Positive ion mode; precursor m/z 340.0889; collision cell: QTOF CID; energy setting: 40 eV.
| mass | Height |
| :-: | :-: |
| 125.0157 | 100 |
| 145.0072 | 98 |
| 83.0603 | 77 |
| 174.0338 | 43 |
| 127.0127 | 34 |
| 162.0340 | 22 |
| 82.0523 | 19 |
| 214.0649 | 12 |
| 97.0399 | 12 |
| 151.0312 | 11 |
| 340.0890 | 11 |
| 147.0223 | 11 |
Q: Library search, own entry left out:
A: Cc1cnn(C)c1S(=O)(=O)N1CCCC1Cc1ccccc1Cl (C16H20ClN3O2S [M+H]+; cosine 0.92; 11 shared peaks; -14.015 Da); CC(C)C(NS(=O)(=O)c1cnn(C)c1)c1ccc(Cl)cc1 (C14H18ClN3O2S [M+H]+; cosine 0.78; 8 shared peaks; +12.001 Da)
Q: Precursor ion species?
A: [M+H]+
Q: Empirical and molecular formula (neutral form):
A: C15H18ClN3O2S
Q: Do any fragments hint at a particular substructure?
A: 125.0157 = chlorobenzyl
Q: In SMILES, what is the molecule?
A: Cn1nccc1S(=O)(=O)N1CCCC1Cc1ccccc1Cl
